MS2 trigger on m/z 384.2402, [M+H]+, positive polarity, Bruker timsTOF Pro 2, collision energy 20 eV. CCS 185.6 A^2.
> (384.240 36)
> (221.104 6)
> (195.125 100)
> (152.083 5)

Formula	C21H29N5O2
Fragments	221.104 C10H13N4O2+, 195.125 C9H15N4O+, 152.083 C7H10N3O+
Rdbe	10
Name	N-(2,2-dimethyl-3-phenylpropyl)-4-(4-methoxypyrimidin-2-yl)piperazine-1-carboxamide
Smiles	O(C)c1ccnc(N2CCN(C(=O)NCC(C)(C)Cc3ccccc3)CC2)n1
